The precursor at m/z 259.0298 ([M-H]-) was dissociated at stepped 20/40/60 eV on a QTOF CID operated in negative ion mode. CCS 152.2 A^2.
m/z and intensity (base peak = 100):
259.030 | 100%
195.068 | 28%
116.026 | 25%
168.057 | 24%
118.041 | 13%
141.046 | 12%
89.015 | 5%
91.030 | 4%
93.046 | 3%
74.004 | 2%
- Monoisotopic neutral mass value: 260.0368
- What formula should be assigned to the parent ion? C11H7N4O2S-
- Suggest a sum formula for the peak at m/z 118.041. C6H4N3-
- Molecular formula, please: C11H8N4O2S
- Unsaturation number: 10
- Give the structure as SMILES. O=S(=O)(Nc1cc(C#N)ccn1)c1cccnc1
